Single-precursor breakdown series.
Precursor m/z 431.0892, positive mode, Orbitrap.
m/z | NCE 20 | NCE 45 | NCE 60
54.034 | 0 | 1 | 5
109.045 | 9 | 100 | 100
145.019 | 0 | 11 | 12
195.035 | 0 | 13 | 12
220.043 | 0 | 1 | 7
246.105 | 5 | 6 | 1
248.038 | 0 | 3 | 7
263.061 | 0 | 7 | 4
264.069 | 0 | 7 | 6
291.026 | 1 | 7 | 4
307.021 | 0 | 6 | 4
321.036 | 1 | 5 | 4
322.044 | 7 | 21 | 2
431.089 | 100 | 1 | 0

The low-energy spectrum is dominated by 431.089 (C21H20FN2O3S2+), the high-energy spectrum by 109.045 (C7H6F+).
How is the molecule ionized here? [M+H]+. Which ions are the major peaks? 322.044 C14H14N2O3S2+, 109.045 C7H6F+. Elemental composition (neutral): C21H19FN2O3S2. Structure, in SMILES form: c1ccc(F)c(CSc2nc3c(c(=O)n2-c2ccc(OC)c(OC)c2)SCC3)c1.
